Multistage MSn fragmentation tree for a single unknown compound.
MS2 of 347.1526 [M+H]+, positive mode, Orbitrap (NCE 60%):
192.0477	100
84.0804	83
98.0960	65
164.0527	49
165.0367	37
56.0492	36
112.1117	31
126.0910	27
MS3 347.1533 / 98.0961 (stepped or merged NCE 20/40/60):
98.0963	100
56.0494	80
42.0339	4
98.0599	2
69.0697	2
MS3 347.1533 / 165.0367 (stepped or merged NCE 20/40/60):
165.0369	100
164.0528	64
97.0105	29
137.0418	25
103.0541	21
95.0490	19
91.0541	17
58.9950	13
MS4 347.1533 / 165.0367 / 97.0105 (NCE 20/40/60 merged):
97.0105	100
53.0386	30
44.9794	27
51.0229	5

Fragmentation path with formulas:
C17H23N4O2S+, minus C11H11N3O2S gives C6H12N+
formula: C17H22N4O2S
smiles: CC1CCN(C(=O)Cn2nnc3sc4c(c3c2=O)CCCC4)CC1
